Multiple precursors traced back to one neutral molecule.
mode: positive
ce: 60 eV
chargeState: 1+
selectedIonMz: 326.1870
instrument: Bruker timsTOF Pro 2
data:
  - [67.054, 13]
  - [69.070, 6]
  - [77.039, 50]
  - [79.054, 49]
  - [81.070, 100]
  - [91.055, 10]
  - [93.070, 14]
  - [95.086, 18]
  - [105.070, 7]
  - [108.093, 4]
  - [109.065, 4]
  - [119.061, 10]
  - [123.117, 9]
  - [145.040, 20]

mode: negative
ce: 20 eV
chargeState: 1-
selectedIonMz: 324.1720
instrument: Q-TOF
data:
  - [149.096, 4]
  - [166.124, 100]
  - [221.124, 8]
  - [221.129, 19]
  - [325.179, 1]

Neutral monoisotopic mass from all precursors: 325.1797 from 326.1870 as [M+H]+; 325.1793 from 324.1720 as [M-H]-.
{"formula": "C19H23N3O2", "fragments": "from the [M+H]+ precursor, 145.040 C8H5N2O+; 95.086 C7H11+; 81.070 C6H9+; 79.054 C6H7+; 77.039 C6H5+", "smiles": "CC(C)=CC1C(C(=O)NCc2nc(-c3ccccc3)no2)C1(C)C"}
